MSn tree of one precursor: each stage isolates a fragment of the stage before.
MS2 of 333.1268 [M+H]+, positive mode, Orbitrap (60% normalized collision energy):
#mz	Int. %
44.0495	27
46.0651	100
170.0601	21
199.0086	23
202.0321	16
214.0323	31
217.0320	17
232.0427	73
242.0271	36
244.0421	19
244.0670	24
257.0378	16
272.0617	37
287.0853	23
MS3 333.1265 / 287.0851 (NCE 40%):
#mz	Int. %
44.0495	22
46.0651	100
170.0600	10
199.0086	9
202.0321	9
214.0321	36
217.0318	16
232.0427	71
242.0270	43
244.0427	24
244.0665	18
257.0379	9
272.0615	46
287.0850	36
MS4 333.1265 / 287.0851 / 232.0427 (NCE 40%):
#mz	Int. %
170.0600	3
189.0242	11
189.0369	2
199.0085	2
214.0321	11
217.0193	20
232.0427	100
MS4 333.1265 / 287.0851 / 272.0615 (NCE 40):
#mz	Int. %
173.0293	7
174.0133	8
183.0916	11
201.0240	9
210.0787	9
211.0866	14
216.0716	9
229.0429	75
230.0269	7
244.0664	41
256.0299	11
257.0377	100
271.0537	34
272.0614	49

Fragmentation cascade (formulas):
C17H21N2O3S+, minus C2H6O gives C15H15N2O2S+, minus C3H5N gives C12H10NO2S+
C17H21N2O3S+, minus C2H6O gives C15H15N2O2S+, minus CH3 gives C14H12N2O2S+
formula	C17H20N2O3S
smiles	CCOC(=O)c1c(-c2ccc(OC)cc2)csc1N=CN(C)C
